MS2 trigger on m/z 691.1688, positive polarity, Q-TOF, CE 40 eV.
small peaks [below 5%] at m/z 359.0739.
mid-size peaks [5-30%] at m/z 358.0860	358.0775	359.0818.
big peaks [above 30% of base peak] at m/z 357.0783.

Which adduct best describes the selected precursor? [2M+Na]+
Mass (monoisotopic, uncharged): 334.0888
Anyone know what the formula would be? C18H14N4OS
